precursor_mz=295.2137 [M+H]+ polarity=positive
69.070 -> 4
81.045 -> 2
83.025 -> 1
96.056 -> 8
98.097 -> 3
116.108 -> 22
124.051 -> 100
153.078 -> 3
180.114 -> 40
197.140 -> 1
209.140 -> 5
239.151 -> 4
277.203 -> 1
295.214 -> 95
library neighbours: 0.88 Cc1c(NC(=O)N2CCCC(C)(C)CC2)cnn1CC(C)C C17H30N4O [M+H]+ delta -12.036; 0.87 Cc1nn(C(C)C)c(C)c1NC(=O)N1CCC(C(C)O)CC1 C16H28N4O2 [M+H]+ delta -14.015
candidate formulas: C8H26N10S (+0.5 ppm), C13H31N2O3P (-2.7 ppm), C15H26N4O2 (+2.9 ppm), C14H31ClN2O2 (-3.3 ppm), C10H24F2N8 (-9.4 ppm); 10 CHNOPSFCl formulas within 10 ppm
formula: C15H26N4O2
smiles: CCC(C)n1nc(NC(=O)N2CC(C(C)(C)O)C2)cc1C
name: N-[1-(butan-2-yl)-5-methyl-1H-pyrazol-3-yl]-3-(2-hydroxypropan-2-yl)azetidine-1-carboxamide
instrument: Bruker timsTOF Pro 2
collision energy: stepped 20/40/60 eV
ccs: 177.2
